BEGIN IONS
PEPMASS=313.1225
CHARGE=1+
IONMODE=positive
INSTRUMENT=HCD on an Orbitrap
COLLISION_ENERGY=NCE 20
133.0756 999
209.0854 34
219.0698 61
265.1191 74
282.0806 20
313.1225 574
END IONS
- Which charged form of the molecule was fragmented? [M+H]+
- Neutral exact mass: 312.1157
- Formulas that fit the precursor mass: C15H16N6S (-1.6 ppm), C17H19F3S (-2.3 ppm), C14H20N2O4S (+2.7 ppm); 26 CHNOPSFCl formulas within 5 ppm
- Predicted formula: C15H16N6S
- Annotated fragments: 265.1191 C14H13N6+, 219.0698 C10H11N4S+, 209.0854 C9H13N4S+, 133.0756 C8H9N2+
- Identify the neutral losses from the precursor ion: CH4S (methanethiol) to 265.1191
- Identify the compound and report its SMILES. CSc1ncc(C#N)c(N(C)C2CN(c3ccccn3)C2)n1
- Compound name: 4-{methyl[1-(pyridin-2-yl)azetidin-3-yl]amino}-2-(methylsulfanyl)pyrimidine-5-carbonitrile
